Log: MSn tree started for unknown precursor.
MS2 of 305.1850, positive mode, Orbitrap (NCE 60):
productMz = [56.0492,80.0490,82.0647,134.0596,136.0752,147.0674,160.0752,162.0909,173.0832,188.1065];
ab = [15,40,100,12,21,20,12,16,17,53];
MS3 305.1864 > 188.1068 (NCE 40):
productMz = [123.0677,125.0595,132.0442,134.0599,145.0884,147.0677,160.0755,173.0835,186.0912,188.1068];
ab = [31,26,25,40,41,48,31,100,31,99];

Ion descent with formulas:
C17H25N2O3+ -(C5H11NO2)-> C12H14NO+
Adduct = [M+H]+
Formula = C17H24N2O3
Smiles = COc1cccc(N2CC3CC2CN3C(=O)OC(C)(C)C)c1
